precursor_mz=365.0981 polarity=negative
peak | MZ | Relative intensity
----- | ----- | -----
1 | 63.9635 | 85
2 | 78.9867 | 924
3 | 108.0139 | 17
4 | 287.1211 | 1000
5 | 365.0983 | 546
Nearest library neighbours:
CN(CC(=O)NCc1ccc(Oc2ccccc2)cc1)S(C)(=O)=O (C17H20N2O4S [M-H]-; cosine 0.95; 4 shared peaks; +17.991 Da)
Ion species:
[M-H]-
Formula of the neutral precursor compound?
C17H19FN2O4S
Give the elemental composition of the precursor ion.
C17H18FN2O4S-
Key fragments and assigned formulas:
287.1211 C16H16FN2O2-; 78.9867 CH3O2S-; 63.9635 O2S-
Which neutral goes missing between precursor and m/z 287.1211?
CH2O2S
Assigned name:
N-{[4-(4-fluorophenoxy)phenyl]methyl}-2-(N-methylmethanesulfonamido)acetamide
Can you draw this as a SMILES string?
c1cc(Oc2ccc(CNC(=O)CN(C)S(C)(=O)=O)cc2)ccc1F
MS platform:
Bruker timsTOF Pro 2
Energy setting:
20 eV
CCS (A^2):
192.0
